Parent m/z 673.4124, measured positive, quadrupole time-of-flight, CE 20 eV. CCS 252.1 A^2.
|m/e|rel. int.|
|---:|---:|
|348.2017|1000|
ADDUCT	[2M+Na]+
FORMULA	C15H27N5O3
RDBE	5
